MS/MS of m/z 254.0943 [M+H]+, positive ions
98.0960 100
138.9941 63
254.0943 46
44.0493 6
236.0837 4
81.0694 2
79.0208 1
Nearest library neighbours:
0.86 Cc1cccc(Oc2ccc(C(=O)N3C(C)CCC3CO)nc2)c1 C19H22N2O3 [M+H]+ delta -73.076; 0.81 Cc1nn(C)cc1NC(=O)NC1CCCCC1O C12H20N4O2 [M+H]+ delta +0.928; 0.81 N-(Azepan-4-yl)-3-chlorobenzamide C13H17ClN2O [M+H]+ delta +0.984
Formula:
C13H16ClNO2
Annotate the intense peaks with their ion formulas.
236.0837 C13H15ClNO+, 138.9941 C7H4ClO+, 98.0960 C6H12N+, 44.0493 C2H6N+
Tentative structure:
O=C(c1ccc(Cl)cc1)N1CCCCC1CO
Which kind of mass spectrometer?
Orbitrap ID-X
Collision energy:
20% (normalized)
